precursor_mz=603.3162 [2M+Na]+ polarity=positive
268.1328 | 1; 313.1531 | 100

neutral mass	290.1630
formula	C16H22N2O3
instrument	Bruker timsTOF Pro 2
collision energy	40 eV
ccs	226.9
